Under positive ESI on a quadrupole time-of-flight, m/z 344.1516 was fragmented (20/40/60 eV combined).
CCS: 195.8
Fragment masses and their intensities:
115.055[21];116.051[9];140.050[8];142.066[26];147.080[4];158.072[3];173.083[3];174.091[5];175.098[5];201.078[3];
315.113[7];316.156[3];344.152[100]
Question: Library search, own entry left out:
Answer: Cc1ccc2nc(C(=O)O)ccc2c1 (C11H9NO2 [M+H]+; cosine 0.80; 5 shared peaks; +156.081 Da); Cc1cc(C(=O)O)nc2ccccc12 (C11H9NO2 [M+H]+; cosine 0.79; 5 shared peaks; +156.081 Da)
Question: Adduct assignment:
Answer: [M+H]+
Question: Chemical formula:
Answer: C20H17N5O
Question: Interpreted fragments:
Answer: 142.066 C10H8N+; 116.051 C8H6N+; 115.055 C9H7+
Question: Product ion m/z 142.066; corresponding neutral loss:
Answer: C10H10N4O
Question: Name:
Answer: 1-(4-cyanophenyl)-N-[3-(5-methyl-1H-1,2,4-triazol-3-yl)phenyl]cyclopropane-1-carboxamide
Question: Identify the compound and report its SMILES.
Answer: Cc1nc(-c2cccc(NC(=O)C3(c4ccc(C#N)cc4)CC3)c2)n[nH]1
